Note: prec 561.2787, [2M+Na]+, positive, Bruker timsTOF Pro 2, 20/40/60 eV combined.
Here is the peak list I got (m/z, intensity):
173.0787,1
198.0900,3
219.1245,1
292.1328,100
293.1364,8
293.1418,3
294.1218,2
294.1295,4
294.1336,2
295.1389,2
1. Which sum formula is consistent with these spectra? C14H23NO2S
2. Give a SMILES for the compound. CCCCS(=O)(=O)NC(c1ccccc1)C(C)C
